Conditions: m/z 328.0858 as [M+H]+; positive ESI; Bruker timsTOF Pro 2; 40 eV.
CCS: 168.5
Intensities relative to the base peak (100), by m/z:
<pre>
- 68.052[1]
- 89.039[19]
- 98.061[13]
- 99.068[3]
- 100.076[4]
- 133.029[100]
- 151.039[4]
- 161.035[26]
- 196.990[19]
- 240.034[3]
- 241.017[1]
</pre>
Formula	C14H17NO6S
Smiles	COCC1CN(S(=O)(=O)c2ccc3c(c2)C(=O)OC3)CCO1
Name	6-{[2-(methoxymethyl)morpholin-4-yl]sulfonyl}-1,3-dihydro-2-benzofuran-1-one
